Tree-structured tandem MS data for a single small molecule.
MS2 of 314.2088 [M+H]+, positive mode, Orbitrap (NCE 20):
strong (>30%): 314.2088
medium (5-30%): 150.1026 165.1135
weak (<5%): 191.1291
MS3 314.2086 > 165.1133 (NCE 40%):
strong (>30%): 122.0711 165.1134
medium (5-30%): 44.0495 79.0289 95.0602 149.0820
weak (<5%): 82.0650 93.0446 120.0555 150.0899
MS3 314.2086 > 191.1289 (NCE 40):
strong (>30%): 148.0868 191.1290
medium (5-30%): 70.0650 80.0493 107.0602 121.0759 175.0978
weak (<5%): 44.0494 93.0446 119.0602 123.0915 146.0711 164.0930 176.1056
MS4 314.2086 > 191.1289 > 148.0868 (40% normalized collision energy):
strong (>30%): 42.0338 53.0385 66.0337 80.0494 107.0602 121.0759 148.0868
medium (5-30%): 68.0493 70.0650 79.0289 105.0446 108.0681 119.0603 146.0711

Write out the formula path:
C16H24N7+ -(C8H11N3)-> C8H13N4+
C16H24N7+ -(C6H9N3)-> C10H15N4+ -(C2H5N)-> C8H10N3+
formula	C16H23N7
smiles	C(C)c1cc(N2CCN(c3ccc(N(C)C)nn3)CC2)ncn1
